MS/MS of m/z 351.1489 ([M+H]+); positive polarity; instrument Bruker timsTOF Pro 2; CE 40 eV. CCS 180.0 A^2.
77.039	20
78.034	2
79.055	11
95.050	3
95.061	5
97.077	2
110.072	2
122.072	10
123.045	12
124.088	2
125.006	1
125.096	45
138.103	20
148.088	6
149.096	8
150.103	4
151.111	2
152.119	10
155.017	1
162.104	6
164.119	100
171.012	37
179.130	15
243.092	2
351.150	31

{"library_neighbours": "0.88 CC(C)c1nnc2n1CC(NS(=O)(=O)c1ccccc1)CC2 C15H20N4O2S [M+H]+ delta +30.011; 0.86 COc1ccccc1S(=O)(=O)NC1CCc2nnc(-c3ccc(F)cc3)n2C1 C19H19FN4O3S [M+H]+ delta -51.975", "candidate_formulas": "C17H28Cl2O3 (+0.2 ppm), C16H22N4O3S (+1.0 ppm), C11H20ClFN8O2 (+9.8 ppm); 71 CHNOPSFCl formulas within 10 ppm", "formula": "C16H22N4O3S", "fragments": "171.012 C7H7O3S+; 164.119 C9H14N3+; 77.039 C6H5+", "diagnostic_ions": "77.039 = phenyl", "smiles": "COc1ccccc1S(=O)(=O)NC1CCc2nnc(C(C)C)n2C1"}
